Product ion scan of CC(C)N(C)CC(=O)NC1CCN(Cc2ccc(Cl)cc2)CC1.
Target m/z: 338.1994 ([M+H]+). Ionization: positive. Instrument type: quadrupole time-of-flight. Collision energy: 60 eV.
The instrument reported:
86.097:13 89.039:9 99.000:5 125.016:100
